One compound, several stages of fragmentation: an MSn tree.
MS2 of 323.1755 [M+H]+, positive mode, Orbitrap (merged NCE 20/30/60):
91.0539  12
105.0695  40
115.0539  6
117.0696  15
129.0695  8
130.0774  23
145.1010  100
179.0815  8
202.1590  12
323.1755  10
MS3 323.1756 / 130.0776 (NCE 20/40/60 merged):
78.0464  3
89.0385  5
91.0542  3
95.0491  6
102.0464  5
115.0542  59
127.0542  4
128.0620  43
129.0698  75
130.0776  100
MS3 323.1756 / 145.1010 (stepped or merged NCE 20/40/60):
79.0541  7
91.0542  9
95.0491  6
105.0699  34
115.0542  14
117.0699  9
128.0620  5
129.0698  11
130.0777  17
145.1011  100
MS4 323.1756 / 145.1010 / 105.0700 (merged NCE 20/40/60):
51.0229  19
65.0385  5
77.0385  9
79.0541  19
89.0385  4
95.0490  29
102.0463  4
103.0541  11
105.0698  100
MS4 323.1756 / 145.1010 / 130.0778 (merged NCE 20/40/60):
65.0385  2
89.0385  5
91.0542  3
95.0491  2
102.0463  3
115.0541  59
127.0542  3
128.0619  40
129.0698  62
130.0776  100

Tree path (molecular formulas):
C20H23N2O2+, minus C10H13N2O2 gives C10H10+
C20H23N2O2+, minus C9H10N2O2 gives C11H13+, minus C3H4 gives C8H9+
C20H23N2O2+, minus C9H10N2O2 gives C11H13+, minus CH3 gives C10H10+
Question: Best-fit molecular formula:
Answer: C20H22N2O2
Question: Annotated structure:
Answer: Cc1ccccc1C1CC(N(C(=O)c2ncccc2O)C2CC2)C1
Question: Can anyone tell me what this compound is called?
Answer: N-cyclopropyl-3-hydroxy-N-[3-(2-methylphenyl)cyclobutyl]pyridine-2-carboxamide
